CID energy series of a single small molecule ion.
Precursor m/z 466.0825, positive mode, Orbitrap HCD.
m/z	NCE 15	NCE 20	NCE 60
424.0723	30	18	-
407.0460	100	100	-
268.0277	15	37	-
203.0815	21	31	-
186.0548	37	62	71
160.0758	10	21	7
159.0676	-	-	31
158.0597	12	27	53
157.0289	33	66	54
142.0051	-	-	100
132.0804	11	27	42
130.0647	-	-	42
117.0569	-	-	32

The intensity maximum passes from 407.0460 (C18H16ClN2O5S+) at low energy to 142.0051 (C6H5ClNO+) at high energy.
Adduct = [M+H]+
Fragments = 424.0723 C18H19ClN3O5S+; 407.0460 C18H16ClN2O5S+; 203.0815 C11H11N2O2+; 186.0548 C11H8NO2+; 160.0758 C10H10NO+; 158.0597 C10H8NO+; 142.0051 C6H5ClNO+
Formula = C20H20ClN3O6S
Smiles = COc1ccc(Cl)cc1NS(=O)(=O)c1cc(-c2c(C)noc2NC(C)=O)ccc1OC
Name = N-(4-{3-[(5-CHLORO-2-METHOXYPHENYL)SULFAMOYL]-4-METHOXYPHENYL}-3-METHYL-1,2-OXAZOL-5-YL)ACETAMIDE
